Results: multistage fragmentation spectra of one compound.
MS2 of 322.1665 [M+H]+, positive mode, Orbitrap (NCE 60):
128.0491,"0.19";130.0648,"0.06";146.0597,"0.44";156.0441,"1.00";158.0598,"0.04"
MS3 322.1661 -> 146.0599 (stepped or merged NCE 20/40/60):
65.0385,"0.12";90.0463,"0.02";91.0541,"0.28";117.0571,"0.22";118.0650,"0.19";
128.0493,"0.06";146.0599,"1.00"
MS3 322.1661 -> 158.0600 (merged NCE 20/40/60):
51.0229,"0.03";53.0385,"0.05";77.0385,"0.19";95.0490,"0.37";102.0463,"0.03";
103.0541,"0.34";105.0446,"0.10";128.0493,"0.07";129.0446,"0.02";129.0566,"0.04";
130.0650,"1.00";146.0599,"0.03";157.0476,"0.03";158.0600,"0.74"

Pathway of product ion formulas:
C18H20N5O+ -(C8H12N4)-> C10H8NO+
{"formula": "C18H19N5O", "name": "6-[4-(5-METHYL-4H-1,2,4-TRIAZOL-3-YL)PIPERIDINE-1-CARBONYL]QUINOLINE", "smiles": "Cc1nc(C2CCN(C(=O)c3ccc4ncccc4c3)CC2)n[nH]1"}
